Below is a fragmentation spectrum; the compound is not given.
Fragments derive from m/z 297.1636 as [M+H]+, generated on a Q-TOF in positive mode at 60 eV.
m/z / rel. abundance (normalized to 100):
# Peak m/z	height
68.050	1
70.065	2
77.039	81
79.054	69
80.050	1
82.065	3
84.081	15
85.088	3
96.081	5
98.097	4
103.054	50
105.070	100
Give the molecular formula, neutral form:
C15H24N2O2S
Predicted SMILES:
CNCC1CCN(S(=O)(=O)c2ccc(C)cc2C)CC1
Name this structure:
{[1-(2,4-dimethylbenzenesulfonyl)piperidin-4-yl]methyl}(methyl)amine
